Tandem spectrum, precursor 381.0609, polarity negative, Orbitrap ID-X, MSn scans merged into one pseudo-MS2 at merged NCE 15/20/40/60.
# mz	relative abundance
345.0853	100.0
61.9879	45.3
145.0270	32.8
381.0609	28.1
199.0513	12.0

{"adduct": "[M+Cl]-", "formula": "C18H13F3N2O2", "fragments": "345.0853 C18H12F3N2O2-; 199.0513 C11H7N2O2-; 145.0270 C7H4F3-", "neutral_losses": "ClH (hydrogen chloride) to 345.0853", "smiles": "O=C(NCc1ccc(-c2ccco2)nc1)c1cccc(C(F)(F)F)c1"}
